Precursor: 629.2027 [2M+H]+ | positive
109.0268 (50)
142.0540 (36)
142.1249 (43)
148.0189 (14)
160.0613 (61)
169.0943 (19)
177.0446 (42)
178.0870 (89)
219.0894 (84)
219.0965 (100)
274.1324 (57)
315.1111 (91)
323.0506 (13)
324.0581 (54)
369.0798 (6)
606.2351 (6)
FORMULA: C13H13F3N4O2
SMILES: Cc1ccoc1C(=O)N1CCn2c(nnc2C(F)(F)F)C1C
NAME: 8-methyl-7-(3-methylfuran-2-carbonyl)-3-(trifluoromethyl)-5H,6H,7H,8H-[1,2,4]triazolo[4,3-a]pyrazine
INSTRUMENT: Bruker timsTOF Pro 2
COLLISION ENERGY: 60 eV
CCS: 236.5
